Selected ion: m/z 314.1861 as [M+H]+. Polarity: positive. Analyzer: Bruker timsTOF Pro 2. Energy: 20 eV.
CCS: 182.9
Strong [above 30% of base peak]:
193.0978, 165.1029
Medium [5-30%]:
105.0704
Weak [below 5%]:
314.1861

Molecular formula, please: C18H23N3O2. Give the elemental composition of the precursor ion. C18H24N3O2+. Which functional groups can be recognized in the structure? amide, benzene ring. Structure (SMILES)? O=C(Cn1nc(C(C)(C)C)ccc1=O)NCc1ccc(C)cc1.
